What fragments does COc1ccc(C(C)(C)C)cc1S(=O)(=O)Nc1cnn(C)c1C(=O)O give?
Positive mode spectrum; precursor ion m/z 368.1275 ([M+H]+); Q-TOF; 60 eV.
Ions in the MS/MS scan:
S >30%: 91.0551 [C7H7+]	96.0565 [C4H6N3+]	105.0706	133.0655	179.0533 [C10H11OS+]	196.0559. M 5-30%: 107.0495 [C7H7O+]	119.0860 [C9H11+].
CCS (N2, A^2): 192.3
